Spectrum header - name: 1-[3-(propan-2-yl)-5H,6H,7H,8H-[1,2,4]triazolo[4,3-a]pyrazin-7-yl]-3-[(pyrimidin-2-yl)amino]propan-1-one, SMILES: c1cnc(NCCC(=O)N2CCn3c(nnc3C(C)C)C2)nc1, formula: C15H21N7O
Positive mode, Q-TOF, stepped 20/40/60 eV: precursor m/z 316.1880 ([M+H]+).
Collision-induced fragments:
221.1407,100 <C11H17N4O+> | 316.1888,91 <C15H22N7O+> | 108.0560,73 <C5H6N3+> | 167.1299,57 <C8H15N4+> | 124.0874,20 <C6H10N3+> | 150.0671,17 <C7H8N3O+> | 79.0291,7 <C4H3N2+> | 96.0560,6 <C4H6N3+> | 110.0605,5 <C6H8NO+> | 112.0871,4 <C5H10N3+> | 81.0449,4 <C4H5N2+> | 82.0650,4 <C5H8N+>
